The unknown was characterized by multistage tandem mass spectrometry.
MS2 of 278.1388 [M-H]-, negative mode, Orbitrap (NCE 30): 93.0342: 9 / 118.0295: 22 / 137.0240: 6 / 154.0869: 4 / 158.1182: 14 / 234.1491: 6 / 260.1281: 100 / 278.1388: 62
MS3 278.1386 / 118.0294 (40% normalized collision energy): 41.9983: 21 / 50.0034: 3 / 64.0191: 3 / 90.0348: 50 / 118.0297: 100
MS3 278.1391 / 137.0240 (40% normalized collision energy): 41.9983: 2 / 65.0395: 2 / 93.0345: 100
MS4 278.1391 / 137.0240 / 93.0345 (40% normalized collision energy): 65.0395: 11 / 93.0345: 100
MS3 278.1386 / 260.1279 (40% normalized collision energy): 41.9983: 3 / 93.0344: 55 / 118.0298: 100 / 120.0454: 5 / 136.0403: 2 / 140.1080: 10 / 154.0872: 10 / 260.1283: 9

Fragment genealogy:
C15H20NO4-, minus C8H16O3 gives C7H4NO-
C15H20NO4-, minus H2O gives C15H18NO3-
Elemental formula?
C15H21NO4
Compound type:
Benzene and substituted derivatives / Benzoic acids and derivatives
Title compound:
Salcaprozic acid
Suggested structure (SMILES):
O=C(O)CCCCCCCNC(=O)c1ccccc1O
